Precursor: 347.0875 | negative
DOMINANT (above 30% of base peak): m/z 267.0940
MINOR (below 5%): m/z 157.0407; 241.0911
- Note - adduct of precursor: [M-H]-
- MONOISOTOPIC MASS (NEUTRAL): 348.0944
- Top-ranked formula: C17H17FN2O3S
- Identify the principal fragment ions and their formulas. 267.0940 C16H12FN2O-, 241.0911 C15H12FNO-, 157.0407 C9H5N2O-
- What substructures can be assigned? amide; aniline nitrogen; sulfonamide; benzene ring; aryl fluoride
- Which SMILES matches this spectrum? Cc1cc(C(=O)Nc2cccc3c2CCN3S(C)(=O)=O)ccc1F
- Instrument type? Bruker timsTOF Pro 2
- CE: 40 eV
- CCS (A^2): 183.0
